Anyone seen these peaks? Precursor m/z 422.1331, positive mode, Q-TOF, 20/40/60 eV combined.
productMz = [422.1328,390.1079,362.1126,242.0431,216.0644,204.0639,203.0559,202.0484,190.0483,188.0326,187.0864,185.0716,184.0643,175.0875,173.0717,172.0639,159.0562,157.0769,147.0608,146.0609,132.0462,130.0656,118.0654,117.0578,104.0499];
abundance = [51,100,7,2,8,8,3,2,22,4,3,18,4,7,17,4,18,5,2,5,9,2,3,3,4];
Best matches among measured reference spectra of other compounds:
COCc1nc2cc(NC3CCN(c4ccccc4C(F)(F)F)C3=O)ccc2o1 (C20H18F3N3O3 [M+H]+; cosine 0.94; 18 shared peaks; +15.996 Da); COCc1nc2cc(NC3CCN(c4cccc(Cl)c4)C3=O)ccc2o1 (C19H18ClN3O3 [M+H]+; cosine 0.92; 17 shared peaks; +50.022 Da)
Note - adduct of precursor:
[M+H]+
Composition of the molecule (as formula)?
C20H18F3N3O4
Peak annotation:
390.1079 C19H15F3N3O3+; 204.0639 C9H9F3NO+; 190.0483 C8H7F3NO+
Molecular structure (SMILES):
COCc1nc2cc(NC3CCN(c4cccc(OC(F)(F)F)c4)C3=O)ccc2o1
